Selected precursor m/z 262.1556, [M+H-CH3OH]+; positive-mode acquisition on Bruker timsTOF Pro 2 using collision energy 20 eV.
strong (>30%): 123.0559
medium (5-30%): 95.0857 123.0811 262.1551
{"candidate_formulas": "C15H23N3O3 (+2.0 ppm), C13H25F2N3S (+2.8 ppm), C13H28NO4P (-3.6 ppm), C9H24N7O2P (+5.6 ppm), C15H23F4N (-7.2 ppm); 13 CHNOPSFCl formulas within 10 ppm", "formula": "C15H23N3O3", "fragments": "123.0811 C8H11O+, 123.0559 C6H7N2O+, 95.0857 C7H11+", "smiles": "Cn1cc(C(=O)NC2CCCCCC2C(=O)OC)c(C)n1"}
